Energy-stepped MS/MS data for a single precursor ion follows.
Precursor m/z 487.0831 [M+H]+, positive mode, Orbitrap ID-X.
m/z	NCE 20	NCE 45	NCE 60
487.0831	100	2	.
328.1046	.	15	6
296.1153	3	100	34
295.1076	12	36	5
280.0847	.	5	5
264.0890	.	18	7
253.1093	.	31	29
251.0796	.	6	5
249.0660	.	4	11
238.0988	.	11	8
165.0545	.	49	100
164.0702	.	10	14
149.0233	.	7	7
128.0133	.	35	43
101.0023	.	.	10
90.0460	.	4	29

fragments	295.1076 C17H15N2O3+; 249.0660 C15H9N2O2+; 101.0023 C7HO+; 90.0460 C7H6+
formula	C22H19ClN4O5S
name	N-(5-CHLOROPYRIDIN-2-YL)-5-[5-(3,4-DIMETHOXYPHENYL)-1,3,4-OXADIAZOL-2-YL]-2-METHYLBENZENE-1-SULFONAMIDE
smiles	COc1ccc(-c2nnc(-c3ccc(C)c(S(=O)(=O)Nc4ccc(Cl)cn4)c3)o2)cc1OC
